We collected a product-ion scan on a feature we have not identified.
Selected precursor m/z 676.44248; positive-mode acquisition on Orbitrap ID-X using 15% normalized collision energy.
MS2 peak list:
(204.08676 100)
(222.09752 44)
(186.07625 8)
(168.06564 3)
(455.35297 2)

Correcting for [M+H]+, the parent compound comes out at 676.44248 - 1.0073 = 675.4352 Da.
We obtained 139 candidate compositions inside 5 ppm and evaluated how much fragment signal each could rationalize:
C31H61N7O7S -0.2 ppm, 100%
C33H58N9O4P +0.4 ppm, 100%
C38H61NO9 +0.8 ppm, 100%
Rather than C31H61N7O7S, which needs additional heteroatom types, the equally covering C38H61NO9 is selected (+0.8 ppm, RDBE 9).
Taking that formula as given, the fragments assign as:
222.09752 C8H16NO6+, loss of C30H46O3
204.08676 C8H14NO5+, loss of C30H48O4; HexNAc oxonium
186.07625 C8H12NO4+, loss of C30H50O5
168.06564 C8H10NO3+, loss of C30H52O6
Substructure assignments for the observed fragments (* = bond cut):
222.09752 *OC1OC(CO)C(O)C(O)C1NC(C)=O
204.08676 *C1OC(CO)C(O)C(O)C1NC(C)=O
NP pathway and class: Terpenoids; Triterpenoids
Note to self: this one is CC(=O)NC1C(OC2CCC3(C)C(CCC4(C)C3CC=C3C5CC(C)(C)CCC5(C(=O)O)C(O)CC34C)C2(C)C)OC(CO)C(O)C1O, C38H61NO9.
